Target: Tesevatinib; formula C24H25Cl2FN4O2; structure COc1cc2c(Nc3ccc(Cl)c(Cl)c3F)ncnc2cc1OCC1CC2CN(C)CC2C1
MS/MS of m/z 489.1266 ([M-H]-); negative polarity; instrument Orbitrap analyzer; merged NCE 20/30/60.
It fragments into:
> 30 %	287.973,315.967 [C14H4Cl2N3O2-],330.991 [C15H7Cl2N3O2-],469.119 [C24H23Cl2N4O2-],489.126 [C24H24Cl2FN4O2-]
5–30 %	259.978,301.988 [C14H6Cl2N3O-],329.983 [C15H6Cl2N3O2-]
